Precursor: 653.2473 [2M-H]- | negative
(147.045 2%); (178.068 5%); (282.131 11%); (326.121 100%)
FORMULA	C19H18FNO3
SMILES	O=C(O)C(Cc1ccccc1)NC(=O)C1CC1c1ccc(F)cc1
INSTRUMENT	Bruker timsTOF Pro 2
COLLISION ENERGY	40 eV
CCS	247.4
